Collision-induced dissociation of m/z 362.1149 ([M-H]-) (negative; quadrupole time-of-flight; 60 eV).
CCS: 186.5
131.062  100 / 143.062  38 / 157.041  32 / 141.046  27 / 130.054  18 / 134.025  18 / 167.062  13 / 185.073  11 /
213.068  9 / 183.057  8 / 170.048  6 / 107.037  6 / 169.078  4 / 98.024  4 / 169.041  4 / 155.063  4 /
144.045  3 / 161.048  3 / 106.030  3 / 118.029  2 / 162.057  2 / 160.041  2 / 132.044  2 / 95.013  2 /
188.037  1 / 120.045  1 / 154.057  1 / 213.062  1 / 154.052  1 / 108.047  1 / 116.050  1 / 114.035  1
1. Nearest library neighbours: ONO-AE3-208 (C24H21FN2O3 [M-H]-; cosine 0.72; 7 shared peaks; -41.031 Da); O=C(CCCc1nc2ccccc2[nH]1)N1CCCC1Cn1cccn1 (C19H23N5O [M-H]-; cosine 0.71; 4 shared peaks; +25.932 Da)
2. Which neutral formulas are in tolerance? C20H17N3O4 (+0.7 ppm), C18H22NO5P (-3.8 ppm), C19H22ClNO4 (-4.3 ppm), C13H25F3NO3PS (-6.4 ppm); 98 CHNOPSFCl formulas within 10 ppm
3. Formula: C20H17N3O4
4. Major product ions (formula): 157.041 C9H5N2O-, 143.062 C9H7N2-, 141.046 C9H5N2-, 131.062 C8H7N2-, 130.054 C8H6N2-
5. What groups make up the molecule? amide; lactam; benzene ring; indole
6. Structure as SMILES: O=C(Nc1cccc2[nH]ccc12)C1CC(=O)N(c2ccc3c(c2)OCO3)C1
